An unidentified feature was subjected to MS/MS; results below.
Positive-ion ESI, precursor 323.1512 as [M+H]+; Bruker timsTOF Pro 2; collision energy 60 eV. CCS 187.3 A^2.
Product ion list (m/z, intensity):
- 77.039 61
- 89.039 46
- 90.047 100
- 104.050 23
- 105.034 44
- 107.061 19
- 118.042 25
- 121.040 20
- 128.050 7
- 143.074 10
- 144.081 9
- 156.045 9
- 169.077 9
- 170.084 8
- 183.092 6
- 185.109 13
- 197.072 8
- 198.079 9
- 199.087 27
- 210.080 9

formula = C18H18N4O2
smiles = Cc1cc(C)n(Cc2ccc(C(=O)Nc3cnccc3O)cc2)n1
